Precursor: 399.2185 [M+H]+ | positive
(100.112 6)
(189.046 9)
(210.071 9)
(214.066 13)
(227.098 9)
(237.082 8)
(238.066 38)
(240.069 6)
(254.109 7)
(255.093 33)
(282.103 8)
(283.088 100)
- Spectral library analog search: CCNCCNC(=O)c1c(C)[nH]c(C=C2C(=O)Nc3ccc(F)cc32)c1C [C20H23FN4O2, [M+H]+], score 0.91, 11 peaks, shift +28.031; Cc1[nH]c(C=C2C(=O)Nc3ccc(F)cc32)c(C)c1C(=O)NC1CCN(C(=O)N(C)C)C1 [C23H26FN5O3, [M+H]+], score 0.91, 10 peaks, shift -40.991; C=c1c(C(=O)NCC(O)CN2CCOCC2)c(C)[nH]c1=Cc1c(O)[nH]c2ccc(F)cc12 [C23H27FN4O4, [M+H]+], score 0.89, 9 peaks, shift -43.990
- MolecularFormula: C22H27FN4O2
- What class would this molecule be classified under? Indolines
- Annotated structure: Cc1c(C=C2C(=O)Nc3ccc(F)cc32)[nH]c(C)c1C(=O)NCCN(CC)CC
- Which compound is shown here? Sunitinib
- Instrument: Orbitrap ID-X
- Which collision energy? NCE 60%
